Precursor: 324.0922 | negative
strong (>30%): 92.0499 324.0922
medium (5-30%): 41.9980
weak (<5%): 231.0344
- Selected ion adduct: [M-H]-
- Formula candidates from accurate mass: C16H15N5OS (-0.8 ppm), C10H20ClF4N3S (-2.4 ppm), C10H18Cl2FN7 (+3.1 ppm); 28 CHNOPSFCl formulas within 5 ppm
- What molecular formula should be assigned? C16H15N5OS
- Assign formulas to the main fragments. 92.0499 C6H6N-, 41.9980 CNO-
- In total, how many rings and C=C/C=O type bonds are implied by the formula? 12
- Write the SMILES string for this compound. O=C(Cc1cccnc1)NC1CN(c2ncnc3ccsc23)C1
- Which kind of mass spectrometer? Orbitrap ID-X
- Energy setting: NCE 20%
